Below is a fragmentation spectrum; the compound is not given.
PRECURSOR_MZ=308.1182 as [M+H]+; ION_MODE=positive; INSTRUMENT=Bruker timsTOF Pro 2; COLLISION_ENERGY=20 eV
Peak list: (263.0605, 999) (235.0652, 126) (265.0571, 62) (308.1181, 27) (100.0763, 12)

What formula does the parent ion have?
C13H18N5O2S+
Proposed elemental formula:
C13H17N5O2S
Ring/double-bond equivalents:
8
Notes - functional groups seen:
amide; methoxy; thioether; pyridine
Elucidated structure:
COc1ccc(-n2cnnc2SC(C)C(=O)N(C)C)cn1
